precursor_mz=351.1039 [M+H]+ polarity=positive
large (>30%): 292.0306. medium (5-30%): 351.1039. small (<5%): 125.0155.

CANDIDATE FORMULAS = C14H12F6N4 (0.0 ppm), C16H19ClN4OS (-0.5 ppm), C15H21Cl2FN2O2 (+0.6 ppm), C13H14N6O6 (-2.5 ppm), C13H19F5O3S (-2.5 ppm); 55 CHNOPSFCl formulas within 5 ppm
FORMULA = C16H19ClN4OS
FRAGMENTS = 292.0306 C13H11ClN3OS+; 125.0155 C7H6Cl+
CLASS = Aryl thioethers
SMILES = CCCNC(=O)CSc1cc(NCc2ccc(Cl)cc2)ncn1
INSTRUMENT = Orbitrap ID-X
COLLISION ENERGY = 20% (normalized)
